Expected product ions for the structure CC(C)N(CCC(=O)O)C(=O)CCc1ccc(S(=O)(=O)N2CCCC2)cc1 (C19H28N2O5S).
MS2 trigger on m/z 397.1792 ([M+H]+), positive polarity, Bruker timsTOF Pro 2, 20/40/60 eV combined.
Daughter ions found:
strong (>30%): 132.1025 [C6H14NO2+] 379.1695 [C19H27N2O4S+]
medium (5-30%): 72.0816 [C4H10N+] 114.0920 [C6H12NO+] 134.0276 [C4H8NO2S+] 160.1126 [C11H14N+] 174.1282 [C12H16N+] 186.1286 [C13H16N+] 266.0852 [C13H16NO3S+] 337.1329 [C17H23NO4S+] 397.1801 [C19H29N2O5S+]
weak (<5%): 70.0660 [C4H8N+] 90.0558 [C3H8NO2+] 103.0549 [C8H7+] 105.0704 [C8H9+] 355.1332 [C16H23N2O5S+]
